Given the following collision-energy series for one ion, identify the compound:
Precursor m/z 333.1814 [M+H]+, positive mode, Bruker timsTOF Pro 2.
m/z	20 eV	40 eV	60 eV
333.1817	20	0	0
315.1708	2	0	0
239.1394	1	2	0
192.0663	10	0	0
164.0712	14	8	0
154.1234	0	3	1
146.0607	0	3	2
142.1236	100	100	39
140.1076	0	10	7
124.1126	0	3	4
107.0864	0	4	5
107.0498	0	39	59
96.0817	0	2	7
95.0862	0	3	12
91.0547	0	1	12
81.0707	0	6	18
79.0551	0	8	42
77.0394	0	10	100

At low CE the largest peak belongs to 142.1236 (C8H16NO+); by high CE, 77.0394 (C6H5+) is largest.
Q: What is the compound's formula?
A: C18H24N2O4
Q: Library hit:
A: N-(2-{2-oxa-7-azaspiro[4.5]decan-7-yl}-2-oxoethyl)-2-phenoxyacetamide
Q: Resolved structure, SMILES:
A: O=C(COc1ccccc1)NCC(=O)N1CCCC2(CCOC2)C1
